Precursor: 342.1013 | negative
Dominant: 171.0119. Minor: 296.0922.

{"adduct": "[M+HCOO]-", "candidate_formulas": "C14H19NO4S (-1.3 ppm), C9H14F3N5O3 (-6.0 ppm), C11H21Cl2N3O2 (+6.8 ppm), C8H17FN5O4P (+9.7 ppm); 32 CHNOPSFCl formulas within 10 ppm", "formula": "C14H19NO4S", "rdbe": "6", "smiles": "CS(=O)(=O)c1ccc(OCCNC(=O)C2CCC2)cc1", "instrument": "Bruker timsTOF Pro 2", "collision_energy": "20 eV", "ccs": "183.3"}
